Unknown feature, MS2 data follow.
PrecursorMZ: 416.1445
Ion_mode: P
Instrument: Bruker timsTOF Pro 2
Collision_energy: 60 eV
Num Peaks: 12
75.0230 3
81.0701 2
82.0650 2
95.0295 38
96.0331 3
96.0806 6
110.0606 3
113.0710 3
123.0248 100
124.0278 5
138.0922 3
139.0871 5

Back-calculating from [M+H]+, 416.1445 - 1.0073 yields a neutral mass of 415.1372 Da.
formula_candidates=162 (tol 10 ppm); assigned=C21H22FN3O3S; error=+1.5 ppm; rdbe=12
So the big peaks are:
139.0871 C7H11N2O+, loss of C14H12FNO2S
123.0248 C7H4FO+, loss of C14H19N3O2S
110.0606 C6H8NO+, loss of C15H15FN2O2S
96.0806 C6H10N+, loss of C15H13FN2O3S
95.0295 C6H4F+, loss of C15H19N3O3S
Fragment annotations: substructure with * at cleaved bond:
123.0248 *C(=O)c1cccc(F)c1
95.0295 *c1cccc(F)c1
The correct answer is 3-fluoro-N-(4-methyl-5-{3-oxo-2,8-diazaspiro[4.5]decane-8-carbonyl}thiophen-2-yl)benzamide, C21H22FN3O3S, SMILES Cc1cc(NC(=O)c2cccc(F)c2)sc1C(=O)N1CCC2(CC1)CNC(=O)C2.
